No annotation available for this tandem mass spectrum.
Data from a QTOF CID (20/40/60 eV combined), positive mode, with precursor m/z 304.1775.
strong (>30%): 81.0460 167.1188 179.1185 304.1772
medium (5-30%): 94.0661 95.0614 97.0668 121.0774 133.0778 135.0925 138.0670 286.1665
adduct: [M+H]+
neutral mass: 303.1695
precursor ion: C15H22N5O2+
formula: C15H21N5O2
rdbe: 8
smiles: n1(C)nccc1C1OCCCC1CNC(=O)Cn1cccn1
